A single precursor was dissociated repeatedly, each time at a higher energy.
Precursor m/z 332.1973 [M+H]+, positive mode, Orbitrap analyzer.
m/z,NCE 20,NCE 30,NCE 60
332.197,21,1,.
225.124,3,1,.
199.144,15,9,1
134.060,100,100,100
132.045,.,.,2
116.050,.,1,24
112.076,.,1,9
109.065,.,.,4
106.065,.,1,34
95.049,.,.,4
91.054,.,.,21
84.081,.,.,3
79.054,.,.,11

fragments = 199.144 C10H19N2O2+; 134.060 C8H8NO+; 116.050 C8H6N+; 106.065 C7H8N+; 91.054 C7H7+; 79.054 C6H7+
formula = C18H25N3O3
smiles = CNc1ccccc1C(=O)N1CCC(C(=O)N2CCOCC2)CC1
